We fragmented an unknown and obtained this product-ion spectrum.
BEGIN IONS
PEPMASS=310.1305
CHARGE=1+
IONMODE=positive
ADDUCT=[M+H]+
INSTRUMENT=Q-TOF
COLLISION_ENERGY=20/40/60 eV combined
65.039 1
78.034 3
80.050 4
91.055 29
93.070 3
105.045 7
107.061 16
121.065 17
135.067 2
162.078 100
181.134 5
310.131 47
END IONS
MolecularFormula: C16H15N5O2
Annotation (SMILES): n1nc(NC(=O)Cc2ccccc2OC)[nH]c1-c1ccccn1
